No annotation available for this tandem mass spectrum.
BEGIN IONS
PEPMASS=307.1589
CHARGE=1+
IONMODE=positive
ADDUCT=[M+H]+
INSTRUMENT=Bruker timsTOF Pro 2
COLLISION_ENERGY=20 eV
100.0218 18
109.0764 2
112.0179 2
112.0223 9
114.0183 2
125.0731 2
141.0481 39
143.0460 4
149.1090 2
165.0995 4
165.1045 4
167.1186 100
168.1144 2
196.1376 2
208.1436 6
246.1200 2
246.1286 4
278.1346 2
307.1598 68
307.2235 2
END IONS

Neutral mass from [M+H]+: 307.1589 - 1.0073 = 306.1516 Da.
formula_candidates=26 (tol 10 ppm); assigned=C15H22N4OS; error=+0.6 ppm; rdbe=7
Interpreting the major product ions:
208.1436 C11H18N3O+, loss of C4H5NS
167.1186 C9H15N2O+, loss of C6H8N2S
141.0481 C6H9N2S+, loss of C9H14N2O
112.0223 C5H6NS+, loss of C10H17N3O
100.0218 C4H6NS+, loss of C11H17N3O
Each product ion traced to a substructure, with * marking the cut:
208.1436 *CNCC1CCOC1c1cnn(CC)c1
167.1186 *C1CCOC1c1cnn(CC)c1
141.0481 *CNCc1scnc1C
112.0223 *Cc1scnc1C
Assigned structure CCn1cc(C2OCCC2CNCc2scnc2C)cn1; molecular formula C15H22N4OS.
The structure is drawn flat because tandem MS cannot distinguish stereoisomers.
